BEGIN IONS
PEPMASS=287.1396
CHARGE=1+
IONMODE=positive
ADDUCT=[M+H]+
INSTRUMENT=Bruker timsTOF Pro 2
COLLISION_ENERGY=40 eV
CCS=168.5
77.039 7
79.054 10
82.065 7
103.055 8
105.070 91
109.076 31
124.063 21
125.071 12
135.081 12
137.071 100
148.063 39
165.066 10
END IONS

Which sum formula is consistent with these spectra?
C16H18N2O3
Please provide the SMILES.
Cc1cccc(C)c1OCC(=O)Nc1cccn(C)c1=O
